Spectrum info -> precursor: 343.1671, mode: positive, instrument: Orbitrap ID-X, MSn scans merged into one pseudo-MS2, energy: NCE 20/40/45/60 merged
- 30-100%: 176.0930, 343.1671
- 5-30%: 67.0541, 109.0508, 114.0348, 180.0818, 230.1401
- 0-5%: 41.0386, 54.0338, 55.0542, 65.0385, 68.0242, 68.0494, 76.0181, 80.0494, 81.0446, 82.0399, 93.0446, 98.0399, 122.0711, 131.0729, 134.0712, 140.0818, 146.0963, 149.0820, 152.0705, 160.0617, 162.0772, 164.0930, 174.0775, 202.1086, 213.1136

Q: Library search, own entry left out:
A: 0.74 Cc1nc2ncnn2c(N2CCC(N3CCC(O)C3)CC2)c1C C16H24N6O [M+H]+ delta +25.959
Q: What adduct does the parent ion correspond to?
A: [M+H]+
Q: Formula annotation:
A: C17H19FN6O
Q: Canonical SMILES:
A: n1cnn2c(N3CCC(COc4ccc(F)cn4)C3)c(C)c(C)nc12
